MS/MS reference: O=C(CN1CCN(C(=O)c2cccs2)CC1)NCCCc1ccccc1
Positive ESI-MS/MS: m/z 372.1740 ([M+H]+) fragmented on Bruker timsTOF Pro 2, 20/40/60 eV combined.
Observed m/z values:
82.9961;2.3
99.0928;23.6
110.9909;100.0
154.0330;15.9
180.0484;5.7
209.0752;61.9
372.1745;72.3
